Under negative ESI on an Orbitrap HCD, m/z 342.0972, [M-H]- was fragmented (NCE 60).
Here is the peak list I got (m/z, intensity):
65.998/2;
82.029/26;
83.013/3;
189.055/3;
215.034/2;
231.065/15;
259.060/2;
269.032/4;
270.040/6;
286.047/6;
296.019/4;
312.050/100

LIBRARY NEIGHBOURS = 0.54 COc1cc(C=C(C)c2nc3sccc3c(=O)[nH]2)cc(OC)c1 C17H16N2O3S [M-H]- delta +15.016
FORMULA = C18H17NO6
CLASS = Benzenoids > Benzene and substituted derivatives
NP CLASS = Polyketides / Aromatic polyketides
GROUPS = ketone; phenol; benzene ring
SMILES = CC(=O)c1c(O)c(C)c(O)c2c1OC1=CC(=O)C(=C(C)N)C(=O)C12C
NAME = Usenamine A
